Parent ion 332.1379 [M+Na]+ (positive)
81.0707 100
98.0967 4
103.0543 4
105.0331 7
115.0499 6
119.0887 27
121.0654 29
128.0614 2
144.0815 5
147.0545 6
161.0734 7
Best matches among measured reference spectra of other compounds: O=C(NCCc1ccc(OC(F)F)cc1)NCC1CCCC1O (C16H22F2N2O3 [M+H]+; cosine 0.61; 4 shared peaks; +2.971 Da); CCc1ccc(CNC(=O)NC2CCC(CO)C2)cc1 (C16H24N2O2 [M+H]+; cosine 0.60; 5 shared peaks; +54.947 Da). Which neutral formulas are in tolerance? C15H20FN3O3 (-0.6 ppm), C18H19N3O2 (+3.1 ppm), C13H20ClN7 (+5.8 ppm); 26 CHNOPSFCl formulas within 10 ppm. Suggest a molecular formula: C18H19N3O2. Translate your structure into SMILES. C1CCC(c2ccc(CC)o2)N1C(=O)c1n[nH]c2ccccc12. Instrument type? Bruker timsTOF Pro 2. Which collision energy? 60 eV. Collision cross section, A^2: 183.3.
